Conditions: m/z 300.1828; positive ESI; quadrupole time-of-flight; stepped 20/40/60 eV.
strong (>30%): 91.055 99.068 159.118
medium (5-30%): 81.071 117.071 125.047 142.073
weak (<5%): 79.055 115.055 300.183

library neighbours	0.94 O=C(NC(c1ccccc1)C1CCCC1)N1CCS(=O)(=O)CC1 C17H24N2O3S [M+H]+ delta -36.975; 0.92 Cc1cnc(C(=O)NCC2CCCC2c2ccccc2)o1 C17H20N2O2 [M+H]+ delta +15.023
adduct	[M+H]+
formula	C16H21N5O
fragments	159.118 C12H15+; 99.068 C3H7N4+; 91.055 C7H7+
smiles	Cn1ncnc1NC(=O)NC(c1ccccc1)C1CCCC1
name	1-[cyclopentyl(phenyl)methyl]-3-(1-methyl-1H-1,2,4-triazol-5-yl)urea
